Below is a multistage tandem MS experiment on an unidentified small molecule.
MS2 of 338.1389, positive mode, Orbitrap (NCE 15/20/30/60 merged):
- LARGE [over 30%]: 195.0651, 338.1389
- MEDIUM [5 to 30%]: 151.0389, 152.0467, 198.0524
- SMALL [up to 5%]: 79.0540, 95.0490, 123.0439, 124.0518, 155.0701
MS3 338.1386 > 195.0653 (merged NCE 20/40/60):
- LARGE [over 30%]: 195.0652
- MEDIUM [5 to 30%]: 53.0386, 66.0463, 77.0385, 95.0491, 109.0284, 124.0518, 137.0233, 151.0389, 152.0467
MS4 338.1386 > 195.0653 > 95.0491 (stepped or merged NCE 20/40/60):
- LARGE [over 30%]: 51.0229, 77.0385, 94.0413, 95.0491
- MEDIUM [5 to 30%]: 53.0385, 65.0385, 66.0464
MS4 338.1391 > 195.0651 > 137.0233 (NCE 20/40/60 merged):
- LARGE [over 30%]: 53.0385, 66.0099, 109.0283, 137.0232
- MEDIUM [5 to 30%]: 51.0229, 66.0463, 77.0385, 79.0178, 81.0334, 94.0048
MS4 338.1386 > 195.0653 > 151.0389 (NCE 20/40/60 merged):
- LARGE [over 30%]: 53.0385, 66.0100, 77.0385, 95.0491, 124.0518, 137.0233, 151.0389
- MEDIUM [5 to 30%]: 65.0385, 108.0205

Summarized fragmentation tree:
C20H20NO4+ -(C10H9N)-> C10H11O4+ -(C3H6O)-> C7H5O3+
C20H20NO4+ -(C10H9N)-> C10H11O4+ -(C2H4O)-> C8H7O3+
Q: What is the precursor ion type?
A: [M+H]+
Q: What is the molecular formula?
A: C20H19NO4
Q: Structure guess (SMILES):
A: COc1cc(OC)c(C(=O)Nc2cccc3ccccc23)cc1OC
